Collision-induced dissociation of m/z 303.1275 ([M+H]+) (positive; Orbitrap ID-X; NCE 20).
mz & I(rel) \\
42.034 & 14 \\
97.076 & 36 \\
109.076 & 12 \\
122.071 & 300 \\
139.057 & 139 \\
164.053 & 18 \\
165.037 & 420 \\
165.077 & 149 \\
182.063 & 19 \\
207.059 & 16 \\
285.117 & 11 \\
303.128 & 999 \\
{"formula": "C15H18N4OS", "smiles": "Cc1nn(C)cc1C=NNC(=O)c1csc2c1CCCC2"}
